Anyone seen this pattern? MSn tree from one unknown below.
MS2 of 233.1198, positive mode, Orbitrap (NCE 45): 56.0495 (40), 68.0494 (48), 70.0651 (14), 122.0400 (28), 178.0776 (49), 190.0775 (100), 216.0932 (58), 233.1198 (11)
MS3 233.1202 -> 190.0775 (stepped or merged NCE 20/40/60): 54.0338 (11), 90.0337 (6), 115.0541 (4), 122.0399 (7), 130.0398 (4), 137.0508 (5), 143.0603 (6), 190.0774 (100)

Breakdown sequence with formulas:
C12H14FN4+ -(C2H5N)-> C10H9FN3+
Adduct: [M+H]+
Formula: C12H13FN4
Smiles: c1(-c2ccccc2F)nnc2n1CC(N)CC2
